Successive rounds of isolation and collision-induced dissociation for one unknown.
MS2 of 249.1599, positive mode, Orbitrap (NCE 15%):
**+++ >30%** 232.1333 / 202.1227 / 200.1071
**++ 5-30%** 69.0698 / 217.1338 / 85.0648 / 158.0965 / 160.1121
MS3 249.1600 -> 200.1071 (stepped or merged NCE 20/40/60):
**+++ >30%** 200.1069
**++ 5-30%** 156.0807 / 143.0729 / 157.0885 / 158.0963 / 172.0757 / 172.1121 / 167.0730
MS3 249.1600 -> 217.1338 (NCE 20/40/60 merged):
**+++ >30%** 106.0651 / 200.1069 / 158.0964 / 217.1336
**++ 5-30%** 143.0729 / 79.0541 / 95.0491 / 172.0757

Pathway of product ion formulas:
C14H21N2O2+ -(CH7NO)-> C13H14NO+
C14H21N2O2+ -(CH4O)-> C13H17N2O+
Which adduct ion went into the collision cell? [M+H]+
Which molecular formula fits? C14H20N2O2
Predicted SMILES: COC1(CC(=O)Nc2cccc(CN)c2)CCC1
